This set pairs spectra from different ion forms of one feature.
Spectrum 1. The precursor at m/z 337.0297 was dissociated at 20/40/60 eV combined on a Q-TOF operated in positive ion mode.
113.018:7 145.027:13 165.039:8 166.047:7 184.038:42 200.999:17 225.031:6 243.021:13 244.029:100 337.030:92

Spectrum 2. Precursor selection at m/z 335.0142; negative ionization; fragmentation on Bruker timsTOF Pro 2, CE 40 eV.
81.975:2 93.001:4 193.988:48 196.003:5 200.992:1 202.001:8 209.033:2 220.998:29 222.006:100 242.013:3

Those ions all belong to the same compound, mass 336.0224 from 337.0297 as [M+H]+; 336.0215 from 335.0142 as [M-H]-.
Question: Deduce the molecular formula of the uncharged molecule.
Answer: C12H11F3N2O2S2
Question: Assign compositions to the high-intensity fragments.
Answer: from the [M-H]- precursor, 220.998 C10H3F2N2S-; 93.001 C2H5O2S-
Question: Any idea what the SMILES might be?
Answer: CCS(=O)(=O)Nc1ncc(Cc2ccc(F)c(F)c2F)s1
